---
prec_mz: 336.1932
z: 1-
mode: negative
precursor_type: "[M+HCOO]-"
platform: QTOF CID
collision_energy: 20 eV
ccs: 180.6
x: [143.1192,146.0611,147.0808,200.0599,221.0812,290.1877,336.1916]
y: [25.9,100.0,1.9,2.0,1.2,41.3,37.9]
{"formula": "C16H25N3O2", "fragments": "290.1877 C16H24N3O2-; 146.0611 C9H8NO-; 143.1192 C7H15N2O-", "neutral_losses": "CH2O2 (formic acid from the adduct) to 290.1877", "smiles": "CCC(CC)CNC(=O)NCCc1cccc(C(N)=O)c1"}
